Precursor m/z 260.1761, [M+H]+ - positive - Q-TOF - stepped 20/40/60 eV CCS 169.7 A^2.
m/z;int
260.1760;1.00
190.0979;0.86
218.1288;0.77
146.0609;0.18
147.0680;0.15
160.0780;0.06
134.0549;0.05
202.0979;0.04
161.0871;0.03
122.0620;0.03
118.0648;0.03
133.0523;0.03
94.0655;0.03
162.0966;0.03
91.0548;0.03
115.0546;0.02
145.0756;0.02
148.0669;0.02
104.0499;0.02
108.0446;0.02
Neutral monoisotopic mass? 259.1685. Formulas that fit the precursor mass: C15H21N3O (+1.4 ppm), C13H26NO2P (-5.0 ppm), C14H26ClNO (-5.7 ppm); 6 CHNOPSFCl formulas within 10 ppm. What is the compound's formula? C15H21N3O. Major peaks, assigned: 218.1288 C12H16N3O+, 202.0979 C11H12N3O+, 190.0979 C10H12N3O+, 122.0620 C7H8NO+. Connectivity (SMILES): CCCOc1cncc(-c2c(C)nn(CC)c2C)c1. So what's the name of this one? 3-(1-ethyl-3,5-dimethyl-1H-pyrazol-4-yl)-5-propoxypyridine.
